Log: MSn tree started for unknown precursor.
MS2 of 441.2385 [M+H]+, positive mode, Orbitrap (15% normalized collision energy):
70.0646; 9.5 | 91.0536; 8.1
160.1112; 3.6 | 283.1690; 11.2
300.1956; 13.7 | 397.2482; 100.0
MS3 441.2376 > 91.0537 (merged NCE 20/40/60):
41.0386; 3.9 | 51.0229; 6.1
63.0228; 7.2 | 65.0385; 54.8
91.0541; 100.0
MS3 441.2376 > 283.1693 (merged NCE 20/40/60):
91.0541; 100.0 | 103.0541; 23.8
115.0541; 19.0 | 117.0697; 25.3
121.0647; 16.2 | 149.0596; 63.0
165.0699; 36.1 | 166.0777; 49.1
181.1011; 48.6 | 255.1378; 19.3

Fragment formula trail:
C25H33N2O5+ -(C18H26N2O5)-> C7H7+
Formula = C25H32N2O5
Name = BENZYL 2-{[2-(3,4-DIETHOXYPHENYL)ETHYL]CARBAMOYL}PYRROLIDINE-1-CARBOXYLATE
Smiles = CCOc1ccc(CCNC(=O)C2CCCN2C(=O)OCc2ccccc2)cc1OCC
